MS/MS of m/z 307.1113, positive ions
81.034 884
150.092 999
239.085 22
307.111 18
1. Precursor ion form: [M+H]+
2. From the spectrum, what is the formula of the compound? C15H18N2O3S
3. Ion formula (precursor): C15H19N2O3S+
4. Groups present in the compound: ester, tertiary amine, pyrrolidine, furan, thiazole
5. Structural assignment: CCOC(=O)c1csc(C2CCCN2Cc2ccco2)n1
6. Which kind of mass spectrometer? Bruker timsTOF Pro 2
7. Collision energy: 20/40/60 eV combined
8. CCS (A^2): 171.1
